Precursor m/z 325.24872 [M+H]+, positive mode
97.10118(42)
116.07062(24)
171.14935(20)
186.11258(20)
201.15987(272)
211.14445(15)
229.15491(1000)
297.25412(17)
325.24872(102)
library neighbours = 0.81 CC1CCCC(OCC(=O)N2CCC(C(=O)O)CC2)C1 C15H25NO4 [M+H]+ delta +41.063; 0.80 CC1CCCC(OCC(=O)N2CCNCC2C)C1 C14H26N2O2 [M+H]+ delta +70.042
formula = C18H32N2O3
fragments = 229.15491 C11H21N2O3+, 201.15987 C10H21N2O2+, 97.10118 C7H13+
rdbe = 4
smiles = CC(C)CC1C(=O)NCCCN1C(=O)COC1CCC(C)CC1
instrument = Orbitrap ID-X
collision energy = NCE 15%
